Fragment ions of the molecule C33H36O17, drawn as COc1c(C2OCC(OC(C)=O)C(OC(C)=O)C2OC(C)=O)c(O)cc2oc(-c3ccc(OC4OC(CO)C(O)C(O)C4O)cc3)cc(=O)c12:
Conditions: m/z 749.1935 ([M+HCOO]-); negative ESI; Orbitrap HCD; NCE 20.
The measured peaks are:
<peaks>
59.0135|63;
363.1643|6;
481.1125|100;
541.1338|72
</peaks>
